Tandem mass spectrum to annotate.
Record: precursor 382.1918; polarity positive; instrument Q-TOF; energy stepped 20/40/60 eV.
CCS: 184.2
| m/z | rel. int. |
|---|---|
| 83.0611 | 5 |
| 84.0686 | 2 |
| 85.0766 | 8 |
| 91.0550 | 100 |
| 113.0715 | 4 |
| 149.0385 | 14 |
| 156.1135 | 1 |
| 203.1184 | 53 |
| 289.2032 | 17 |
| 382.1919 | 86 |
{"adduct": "[M+H]+", "formula": "C17H27N5O3S", "smiles": "CNS(=O)(=O)N1CCN(C(=O)N2CCN(Cc3ccccc3)CC2)CC1"}
